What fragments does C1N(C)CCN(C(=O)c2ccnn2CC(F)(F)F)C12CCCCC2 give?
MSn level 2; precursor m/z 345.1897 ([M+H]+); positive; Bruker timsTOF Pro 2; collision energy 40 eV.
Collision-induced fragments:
95.0862 10 C7H11+
126.1286 13 C8H16N+
127.0311 4
157.0216 8 C6H3F2N2O+
177.0281 60 C6H4F3N2O+
200.0638 3 C8H8F2N3O+
220.0699 100 C8H9F3N3O+
234.0856 4 C9H11F3N3O+
CCS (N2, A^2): 172.7
